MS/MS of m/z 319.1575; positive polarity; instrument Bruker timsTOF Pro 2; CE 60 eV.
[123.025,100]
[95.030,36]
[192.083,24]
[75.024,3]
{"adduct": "[M+H]+", "neutral_mass": "318.1492", "formula": "C16H19FN4O2", "smiles": "Cc1nnc(CN2CCCN(C(=O)c3ccc(F)cc3)CC2)o1"}
